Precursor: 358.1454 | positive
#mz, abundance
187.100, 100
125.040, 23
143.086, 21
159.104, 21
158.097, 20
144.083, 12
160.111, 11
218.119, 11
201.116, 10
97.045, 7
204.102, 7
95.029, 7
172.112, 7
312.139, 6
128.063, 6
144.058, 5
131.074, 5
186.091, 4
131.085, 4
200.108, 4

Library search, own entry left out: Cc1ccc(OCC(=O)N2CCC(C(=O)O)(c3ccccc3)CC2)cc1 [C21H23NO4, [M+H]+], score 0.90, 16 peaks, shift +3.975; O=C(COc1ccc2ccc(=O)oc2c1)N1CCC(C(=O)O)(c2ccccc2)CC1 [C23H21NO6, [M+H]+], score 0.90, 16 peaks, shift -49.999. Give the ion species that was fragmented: [M+H]+. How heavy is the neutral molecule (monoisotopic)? 357.1376. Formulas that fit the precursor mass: C20H20FNO4 (+1.4 ppm), C17H21F2NO5 (-1.8 ppm), C15H30Cl2NO2P (-2.8 ppm), C11H19F4N7S (+6.3 ppm); 69 CHNOPSFCl formulas within 10 ppm. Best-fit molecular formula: C20H20FNO4. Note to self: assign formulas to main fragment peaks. 204.102 C12H14NO2+, 160.111 C11H14N+, 159.104 C11H13N+, 125.040 C7H6FO+, 97.045 C6H6F+. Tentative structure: O=C(COc1ccc(F)cc1)N1CCC(C(=O)O)(c2ccccc2)CC1. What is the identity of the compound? 1-[2-(4-fluorophenoxy)acetyl]-4-phenylpiperidine-4-carboxylic acid. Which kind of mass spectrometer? Bruker timsTOF Pro 2. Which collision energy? 40 eV. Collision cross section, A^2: 188.1.
